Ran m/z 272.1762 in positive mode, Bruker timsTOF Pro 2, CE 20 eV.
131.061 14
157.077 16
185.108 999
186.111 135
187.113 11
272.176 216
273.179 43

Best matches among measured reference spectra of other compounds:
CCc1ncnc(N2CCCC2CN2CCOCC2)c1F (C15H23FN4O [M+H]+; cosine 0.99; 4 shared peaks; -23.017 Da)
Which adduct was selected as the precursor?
[M+H]+
State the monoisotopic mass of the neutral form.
271.1685
Which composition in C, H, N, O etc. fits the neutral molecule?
C16H21N3O
Translate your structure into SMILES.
N#Cc1ccc(N2CCC(NC3CC(O)C3)CC2)cc1
